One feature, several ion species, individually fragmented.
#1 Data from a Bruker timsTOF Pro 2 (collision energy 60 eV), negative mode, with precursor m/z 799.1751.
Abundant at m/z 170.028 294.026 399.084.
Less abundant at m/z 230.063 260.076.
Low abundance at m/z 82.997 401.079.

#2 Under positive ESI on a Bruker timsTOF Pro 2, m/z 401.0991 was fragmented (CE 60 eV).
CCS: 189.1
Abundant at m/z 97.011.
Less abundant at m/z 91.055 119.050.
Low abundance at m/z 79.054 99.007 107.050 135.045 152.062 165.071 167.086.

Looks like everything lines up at 400.0912 from 799.1751 as [2M-H]-; 400.0918 from 401.0991 as [M+H]+ neutral.
Molecular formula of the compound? C20H20N2O3S2
Determine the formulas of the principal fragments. from the [M+H]+ precursor, 119.050 C8H7O+; 97.011 C5H5S+; 91.055 C7H7+
Proposed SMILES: Cc1ccc(S(=O)(=O)NCc2ccccc2)cc1C(=O)NCc1cccs1
